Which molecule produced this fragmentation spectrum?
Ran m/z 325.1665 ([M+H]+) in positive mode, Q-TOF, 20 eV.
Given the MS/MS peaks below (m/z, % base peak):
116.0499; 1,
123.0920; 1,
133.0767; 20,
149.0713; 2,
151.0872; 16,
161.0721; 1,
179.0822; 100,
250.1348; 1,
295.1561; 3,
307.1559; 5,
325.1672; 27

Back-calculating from [M+H]+, 325.1665 - 1.0073 yields a neutral mass of 324.1592 Da.
33 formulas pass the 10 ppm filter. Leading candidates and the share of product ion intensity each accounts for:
C15H21FN4O3 -1.7 ppm, 100%
C18H20N4O2 +1.8 ppm, 100%
C13H21ClN8 +4.5 ppm, 94%
Parsimony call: C18H20N4O2 (+1.8 ppm, RDBE 11) beats C15H21FN4O3, which covers the fragments equally but needs more heteroatom kinds.
MS2 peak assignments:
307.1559 C18H19N4O+, loss of water (H2O)
179.0822 C9H11N2O2+, loss of C9H10N2
151.0872 C8H11N2O+, loss of C10H10N2O
133.0767 C8H9N2+, loss of C10H12N2O2
ID: Cn1cc(C(=O)N(C)Cc2cccc(C#N)c2)c(C2CCOC2)n1  FORMULA: C18H20N4O2
